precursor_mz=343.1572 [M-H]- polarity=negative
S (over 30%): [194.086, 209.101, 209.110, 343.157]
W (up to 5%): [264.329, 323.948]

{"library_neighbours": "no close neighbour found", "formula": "C18H21FN4O2", "smiles": "COc1cc(F)ccc1N1CCN(C(=O)Nc2ccnc(C)c2)CC1", "instrument": "Bruker timsTOF Pro 2", "collision_energy": "20 eV", "ccs": "209.5"}
